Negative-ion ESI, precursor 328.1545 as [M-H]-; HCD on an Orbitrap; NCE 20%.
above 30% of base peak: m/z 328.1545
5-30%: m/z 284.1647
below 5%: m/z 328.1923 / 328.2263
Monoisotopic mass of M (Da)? 329.1627. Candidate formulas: C14H24ClN5O2 (-0.2 ppm), C13H24N5O3P (+0.3 ppm), C14H23F4NO3 (+1.1 ppm), C19H23NO4 (-2.8 ppm), C17H22F3NO2 (+4.6 ppm); 18 CHNOPSFCl formulas within 5 ppm. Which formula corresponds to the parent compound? C19H23NO4. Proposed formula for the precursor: C19H22NO4-. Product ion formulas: 284.1647 C18H22NO2-. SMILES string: CC(C)(CC(=O)O)CC(=O)Nc1ccc2oc3c(c2c1)CCCC3.
